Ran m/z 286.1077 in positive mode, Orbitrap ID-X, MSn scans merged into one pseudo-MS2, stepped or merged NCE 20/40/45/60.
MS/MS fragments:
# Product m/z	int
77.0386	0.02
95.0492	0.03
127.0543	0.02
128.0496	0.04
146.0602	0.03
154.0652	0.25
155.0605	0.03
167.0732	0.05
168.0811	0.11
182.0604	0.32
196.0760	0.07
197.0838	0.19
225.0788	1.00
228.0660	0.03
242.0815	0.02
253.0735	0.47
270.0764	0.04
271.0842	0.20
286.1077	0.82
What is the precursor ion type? [M+H]+
Monoisotopic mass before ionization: 285.1001
What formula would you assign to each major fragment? 271.0842 C15H13NO4+; 270.0764 C15H12NO4+; 253.0735 C15H11NO3+; 225.0788 C14H11NO2+; 197.0838 C13H11NO+; 196.0760 C13H10NO+
The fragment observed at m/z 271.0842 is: C15H13NO4+
What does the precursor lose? CH3 (a methyl radical) to 271.0842
Determine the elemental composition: C16H15NO4
SMILES: COc1cc2c(c(OC)c1O)c(=O)c1ccccc1n2C
